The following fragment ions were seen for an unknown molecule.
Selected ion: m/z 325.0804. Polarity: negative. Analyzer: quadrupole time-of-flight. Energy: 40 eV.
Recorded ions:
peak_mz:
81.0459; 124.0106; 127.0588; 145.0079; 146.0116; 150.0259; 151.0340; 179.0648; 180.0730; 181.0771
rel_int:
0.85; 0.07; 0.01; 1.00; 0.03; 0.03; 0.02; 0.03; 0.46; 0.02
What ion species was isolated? [M-H]-
What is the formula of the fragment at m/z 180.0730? C9H12N2S-
Precursor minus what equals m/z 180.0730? C4H5N2O2S
Proposed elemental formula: C13H18N4O2S2
Determine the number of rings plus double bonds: 7
Which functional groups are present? aniline nitrogen; sulfonamide; pyrazole; thiazole
Best-matching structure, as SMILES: CCC1CCc2nc(NS(=O)(=O)c3cnn(C)c3)sc2C1
